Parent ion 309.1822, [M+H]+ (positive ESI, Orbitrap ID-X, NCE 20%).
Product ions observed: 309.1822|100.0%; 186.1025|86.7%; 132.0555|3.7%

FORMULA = C17H20N6
SMILES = Cc1cnc(N(C)C2CCCN(c3ncccc3C#N)C2)nc1
